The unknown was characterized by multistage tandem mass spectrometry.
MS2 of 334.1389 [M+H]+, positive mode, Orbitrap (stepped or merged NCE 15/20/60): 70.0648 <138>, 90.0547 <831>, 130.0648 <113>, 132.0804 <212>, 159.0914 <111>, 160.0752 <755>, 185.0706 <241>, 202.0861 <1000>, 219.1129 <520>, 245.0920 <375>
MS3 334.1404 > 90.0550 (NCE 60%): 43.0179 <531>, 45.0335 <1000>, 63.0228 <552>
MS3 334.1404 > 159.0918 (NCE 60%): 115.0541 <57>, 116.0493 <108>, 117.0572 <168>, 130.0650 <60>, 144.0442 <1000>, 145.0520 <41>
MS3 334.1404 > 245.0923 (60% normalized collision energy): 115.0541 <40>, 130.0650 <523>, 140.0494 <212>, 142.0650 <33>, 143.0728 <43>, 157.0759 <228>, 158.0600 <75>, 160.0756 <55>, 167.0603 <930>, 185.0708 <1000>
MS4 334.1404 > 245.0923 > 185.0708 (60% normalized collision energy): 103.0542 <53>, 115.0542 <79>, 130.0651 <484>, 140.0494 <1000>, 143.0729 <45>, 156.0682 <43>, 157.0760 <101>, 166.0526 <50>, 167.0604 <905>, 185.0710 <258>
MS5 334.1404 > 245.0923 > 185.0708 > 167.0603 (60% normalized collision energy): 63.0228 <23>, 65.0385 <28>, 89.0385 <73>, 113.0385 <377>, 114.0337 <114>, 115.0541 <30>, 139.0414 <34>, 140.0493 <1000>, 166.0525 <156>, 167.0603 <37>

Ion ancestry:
C16H20N3O5+ -(C13H12N2O3)-> C3H8NO2+
C16H20N3O5+ -(C6H9NO5)-> C10H11N2+
C16H20N3O5+ -(C3H7NO2)-> C13H13N2O3+ -(C2H4O2)-> C11H9N2O+ -(H2O)-> C11H7N2+
Formula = C16H19N3O5
Smiles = O=C(NCC(=O)OC)NC(Cc1c[nH]c2ccccc12)C(=O)OC
